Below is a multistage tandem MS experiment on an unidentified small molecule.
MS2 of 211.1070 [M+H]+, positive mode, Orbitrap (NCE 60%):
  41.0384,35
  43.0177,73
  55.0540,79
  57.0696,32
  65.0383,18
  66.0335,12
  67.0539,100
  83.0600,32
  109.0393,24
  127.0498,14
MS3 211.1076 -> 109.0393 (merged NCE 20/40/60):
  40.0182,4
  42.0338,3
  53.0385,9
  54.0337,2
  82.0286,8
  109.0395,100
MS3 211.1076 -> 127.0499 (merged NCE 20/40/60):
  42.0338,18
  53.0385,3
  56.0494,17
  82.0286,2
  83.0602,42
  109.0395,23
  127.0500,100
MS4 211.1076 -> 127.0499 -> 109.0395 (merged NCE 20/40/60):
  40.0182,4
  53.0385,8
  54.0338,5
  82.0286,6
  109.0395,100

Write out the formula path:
C10H15N2O3+ -(C5H10O2)-> C5H5N2O+
C10H15N2O3+ -(C5H8O)-> C5H7N2O2+ -(H2O)-> C5H5N2O+
formula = C10H14N2O3
smiles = Cc1nn(C2CCOCC2)cc1C(=O)O
